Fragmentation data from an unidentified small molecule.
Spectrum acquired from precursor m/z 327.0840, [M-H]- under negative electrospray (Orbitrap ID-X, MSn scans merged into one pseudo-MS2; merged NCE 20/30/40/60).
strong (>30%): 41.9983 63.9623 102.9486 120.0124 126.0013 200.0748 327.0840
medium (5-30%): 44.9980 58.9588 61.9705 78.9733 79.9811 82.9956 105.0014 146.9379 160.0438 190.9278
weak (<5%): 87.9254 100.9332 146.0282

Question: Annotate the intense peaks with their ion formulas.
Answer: 200.0748 C9H14NO2S-; 120.0124 C3H6NO2S-; 41.9983 CNO-
Question: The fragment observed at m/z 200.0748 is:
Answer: C9H14NO2S-
Question: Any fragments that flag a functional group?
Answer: 41.9983 = cyanate
Question: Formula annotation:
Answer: C14H20N2O3S2
Question: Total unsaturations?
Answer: 6
Question: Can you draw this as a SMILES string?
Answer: O=C(NCC1CCN(S(=O)(=O)C2CC2)CC1)c1ccsc1
